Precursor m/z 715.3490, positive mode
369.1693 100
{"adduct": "[2M+Na]+", "neutral_mass": "346.1794", "formula": "C21H22N4O", "fragments": "369.1693 C21H22N4NaO+", "instrument": "Bruker timsTOF Pro 2", "collision_energy": "stepped 20/40/60 eV", "ccs": "262.9"}
